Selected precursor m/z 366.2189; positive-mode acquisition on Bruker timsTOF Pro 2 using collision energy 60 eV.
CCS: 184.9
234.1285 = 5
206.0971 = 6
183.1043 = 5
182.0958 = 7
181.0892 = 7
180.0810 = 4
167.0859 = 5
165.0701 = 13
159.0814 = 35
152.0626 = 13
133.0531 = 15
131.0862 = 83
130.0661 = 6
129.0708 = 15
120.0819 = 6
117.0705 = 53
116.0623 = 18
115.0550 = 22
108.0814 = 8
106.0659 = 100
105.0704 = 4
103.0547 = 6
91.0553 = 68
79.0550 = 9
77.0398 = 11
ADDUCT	[M+H]+
CANDIDATE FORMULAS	C9H26F3N9O3 (+1.5 ppm), C14H29ClFN7O (+2.8 ppm), C22H27N3O2 (+3.5 ppm); 32 CHNOPSFCl formulas within 10 ppm
FORMULA	C22H27N3O2
FRAGMENTS	159.0814 C11H11O+; 131.0862 C10H11+; 129.0708 C10H9+; 117.0705 C9H9+; 116.0623 C9H8+; 115.0550 C9H7+; 106.0659 C7H8N+; 91.0553 C7H7+
NAME	1-{[3-(4-phenylbutanamido)phenyl]methyl}pyrrolidine-2-carboxamide
SMILES	NC(=O)C1CCCN1Cc1cccc(NC(=O)CCCc2ccccc2)c1
